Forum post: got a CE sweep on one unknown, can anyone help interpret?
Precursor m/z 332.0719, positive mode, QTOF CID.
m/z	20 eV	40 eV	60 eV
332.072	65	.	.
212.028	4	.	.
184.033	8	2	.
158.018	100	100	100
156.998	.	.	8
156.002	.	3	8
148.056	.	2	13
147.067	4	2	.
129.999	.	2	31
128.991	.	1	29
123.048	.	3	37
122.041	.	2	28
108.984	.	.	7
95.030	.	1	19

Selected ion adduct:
[M+H]+
Top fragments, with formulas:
158.018 C7H6ClFN+; 148.056 C9H7FN+; 129.999 C6H4ClF+; 128.991 C6H3ClF+; 123.048 C7H6FN+; 122.041 C7H5FN+; 95.030 C6H4F+
What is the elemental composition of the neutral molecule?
C15H11ClFN5O
Annotation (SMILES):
N#Cc1cnc(NC2CCN(c3ccc(F)c(Cl)c3)C2=O)cn1
Putative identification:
5-{[1-(3-chloro-4-fluorophenyl)-2-oxopyrrolidin-3-yl]amino}pyrazine-2-carbonitrile
